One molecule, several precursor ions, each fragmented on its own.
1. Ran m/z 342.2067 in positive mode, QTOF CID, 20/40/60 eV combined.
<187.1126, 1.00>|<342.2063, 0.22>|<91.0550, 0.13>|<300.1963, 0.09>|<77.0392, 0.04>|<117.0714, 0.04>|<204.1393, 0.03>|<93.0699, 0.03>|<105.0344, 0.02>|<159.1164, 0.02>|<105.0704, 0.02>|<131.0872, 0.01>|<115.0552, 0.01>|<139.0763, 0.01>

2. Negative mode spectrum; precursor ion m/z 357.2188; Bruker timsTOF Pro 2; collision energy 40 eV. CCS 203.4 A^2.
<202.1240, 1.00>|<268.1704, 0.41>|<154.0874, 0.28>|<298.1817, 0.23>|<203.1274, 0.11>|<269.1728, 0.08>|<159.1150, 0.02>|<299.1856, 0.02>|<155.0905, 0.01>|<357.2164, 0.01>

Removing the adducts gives 358.2260 from 342.2067 as [M+H-NH3]+, 358.2261 from 357.2188 as [M-H]-.
Formula	C21H30N2O3
Fragments	from the [M+H-NH3]+ precursor, 300.1963 C19H26NO2+, 187.1126 C13H15O+, 117.0714 C9H9+, 91.0550 C7H7+, 77.0392 C6H5+
Smiles	NC(=O)CC(NC(=O)c1ccc(C2CCCCC2)cc1)C1CCOCC1
